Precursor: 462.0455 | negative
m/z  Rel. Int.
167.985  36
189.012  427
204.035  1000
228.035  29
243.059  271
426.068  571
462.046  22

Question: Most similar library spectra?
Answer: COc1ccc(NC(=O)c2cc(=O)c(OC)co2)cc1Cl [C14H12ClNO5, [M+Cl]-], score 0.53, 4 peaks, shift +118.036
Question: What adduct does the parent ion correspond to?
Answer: [M+Cl]-
Question: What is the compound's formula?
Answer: C21H18ClN3O3S
Question: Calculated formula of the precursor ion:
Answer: C21H18Cl2N3O3S-
Question: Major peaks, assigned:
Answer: 426.068 C21H17ClN3O3S-; 167.985 C7H3ClNO2-
Question: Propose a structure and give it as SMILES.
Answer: COc1ccc(-c2cn3c(CC(=O)Nc4ccc(OC)c(Cl)c4)csc3n2)cc1
Question: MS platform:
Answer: Orbitrap ID-X
Question: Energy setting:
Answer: NCE 15/20/60 merged
